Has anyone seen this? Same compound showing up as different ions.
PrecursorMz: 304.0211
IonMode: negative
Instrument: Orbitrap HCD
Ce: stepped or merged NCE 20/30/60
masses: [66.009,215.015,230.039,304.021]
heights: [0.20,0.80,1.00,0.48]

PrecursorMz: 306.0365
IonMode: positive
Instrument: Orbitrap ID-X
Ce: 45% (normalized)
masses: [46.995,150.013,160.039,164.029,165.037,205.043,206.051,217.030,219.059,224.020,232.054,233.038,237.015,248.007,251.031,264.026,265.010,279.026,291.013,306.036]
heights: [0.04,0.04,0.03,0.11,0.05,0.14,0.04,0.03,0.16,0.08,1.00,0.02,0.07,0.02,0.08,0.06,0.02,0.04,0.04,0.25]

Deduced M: 305.0284 from 304.0211 as [M-H]-; 305.0292 from 306.0365 as [M+H]+.
formula: C13H11N3O2S2
fragments: from the [M-H]- precursor, 230.039 C11H8N3OS-; 215.015 C10H5N3OS-
smiles: COc1ccc(-c2csc(N3C(=O)CNC3=S)n2)cc1
